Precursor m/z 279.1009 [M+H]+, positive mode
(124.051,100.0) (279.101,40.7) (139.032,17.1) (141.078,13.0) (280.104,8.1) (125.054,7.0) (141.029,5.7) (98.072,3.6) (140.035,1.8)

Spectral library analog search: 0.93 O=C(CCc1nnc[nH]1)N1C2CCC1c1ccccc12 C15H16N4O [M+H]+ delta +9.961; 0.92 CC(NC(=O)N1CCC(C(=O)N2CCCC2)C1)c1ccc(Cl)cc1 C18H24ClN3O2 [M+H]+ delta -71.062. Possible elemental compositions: C13H15ClN4O (+0.7 ppm), C10H15F5O3 (-1.8 ppm), C11H11FN6O2 (+3.1 ppm), C13H17F3OS (-5.7 ppm); 33 CHNOPSFCl formulas within 10 ppm. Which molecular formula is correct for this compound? C13H15ClN4O. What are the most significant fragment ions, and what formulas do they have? 141.078 C5H9N4O+, 139.032 C8H8Cl+, 124.051 C5H6N3O+. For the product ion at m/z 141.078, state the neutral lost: C8H7Cl. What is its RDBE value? 8. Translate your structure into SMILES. Cn1cc(NC(=O)NC(C)c2cccc(Cl)c2)cn1. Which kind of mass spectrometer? Bruker timsTOF Pro 2. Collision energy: 20 eV. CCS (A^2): 169.6.
